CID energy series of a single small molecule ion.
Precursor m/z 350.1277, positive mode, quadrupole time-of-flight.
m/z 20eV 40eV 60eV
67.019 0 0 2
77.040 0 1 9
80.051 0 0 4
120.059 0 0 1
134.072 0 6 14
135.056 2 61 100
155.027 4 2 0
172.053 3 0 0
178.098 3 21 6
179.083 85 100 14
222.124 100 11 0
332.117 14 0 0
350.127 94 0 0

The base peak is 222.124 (C11H16N3O2+) when the collision energy is low and 135.056 (C7H7N2O+) when it is high.
Question: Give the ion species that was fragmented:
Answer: [M+H]+
Question: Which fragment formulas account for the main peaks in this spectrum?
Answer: 332.117 C17H19ClN3O2+; 222.124 C11H16N3O2+; 135.056 C7H7N2O+; 134.072 C7H8N3+
Question: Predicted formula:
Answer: C17H20ClN3O3
Question: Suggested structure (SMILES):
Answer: CC1Cc2c(C(=O)NCCOc3ccccc3Cl)n[nH]c2C(C)O1
